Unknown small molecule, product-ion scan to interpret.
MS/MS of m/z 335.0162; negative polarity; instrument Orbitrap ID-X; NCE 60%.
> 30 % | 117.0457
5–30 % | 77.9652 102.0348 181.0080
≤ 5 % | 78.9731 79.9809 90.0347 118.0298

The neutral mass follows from [M-H]- as 335.0162 + 1.0073 = 336.0235 Da.
Against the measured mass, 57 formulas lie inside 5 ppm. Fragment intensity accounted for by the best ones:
C14H12N2O4S2 -1.1 ppm, 100%
C9H13ClN6O2S2 +1.4 ppm, 100%
C12H6F2N6O2S -1.9 ppm, 100%
C11H10F2N2O6S +2.1 ppm, 100%
Equal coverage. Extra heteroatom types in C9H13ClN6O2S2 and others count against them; C14H12N2O4S2 stands (-1.1 ppm, RDBE 10).
Fragment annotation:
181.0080 C7H5N2O2S-, loss of C7H6O2S
102.0348 C7H4N-, loss of C7H7NO4S2
77.9652 NO2S-, loss of C14H11NO2S
Substructures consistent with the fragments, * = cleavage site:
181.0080 *NS(=O)(=O)c1cccc(C#N)c1
102.0348 *c1cccc(C#N)c1
77.9652 *NS(*)(=O)=O
The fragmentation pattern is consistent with N#Cc1cccc(S(=O)(=O)NC(CC(=O)O)c2ccsc2)c1, formula C14H12N2O4S2.
WARNING: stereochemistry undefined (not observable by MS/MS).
